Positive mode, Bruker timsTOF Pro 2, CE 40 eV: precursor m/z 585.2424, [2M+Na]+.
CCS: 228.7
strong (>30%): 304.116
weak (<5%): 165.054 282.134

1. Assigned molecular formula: C14H19NO5
2. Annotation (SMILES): O=C(O)C1CC2OCCC2N1C(=O)C1CC2CCC1O2
